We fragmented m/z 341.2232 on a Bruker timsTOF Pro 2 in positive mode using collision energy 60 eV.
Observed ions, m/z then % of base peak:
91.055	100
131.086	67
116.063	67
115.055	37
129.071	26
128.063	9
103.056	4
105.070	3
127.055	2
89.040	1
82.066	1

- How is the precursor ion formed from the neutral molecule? [M+H]+
- Neutral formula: C21H28N2O2
- Report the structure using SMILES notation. Cc1cccc(C2(C(=O)N3CCC(C(=O)N4CCCC4)CC3)CC2)c1
